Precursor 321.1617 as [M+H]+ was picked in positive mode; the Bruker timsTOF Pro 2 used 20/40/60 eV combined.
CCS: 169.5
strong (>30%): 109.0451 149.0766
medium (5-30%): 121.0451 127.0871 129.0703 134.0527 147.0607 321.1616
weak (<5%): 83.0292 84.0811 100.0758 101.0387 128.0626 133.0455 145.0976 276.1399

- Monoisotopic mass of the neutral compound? 320.1536
- Which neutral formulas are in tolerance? C12H24F4N2OS (-0.4 ppm), C14H22F2N2O4 (-1.1 ppm), C8H23F2N6O3P (+2.2 ppm), C17H21FN2O3 (+2.5 ppm), C13H25F4O2P (+5.0 ppm); 34 CHNOPSFCl formulas within 10 ppm
- Formula: C17H21FN2O3
- Top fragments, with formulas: 149.0766 C10H10F+, 121.0451 C8H6F+, 109.0451 C7H6F+
- Diagnostic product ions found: 109.0451 = fluorobenzyl; 84.0811 = tetrahydropyridinium (piperidine type)
- Give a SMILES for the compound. NC(=O)C1(O)CCCN(C(=O)C2(c3cccc(F)c3)CCC2)C1
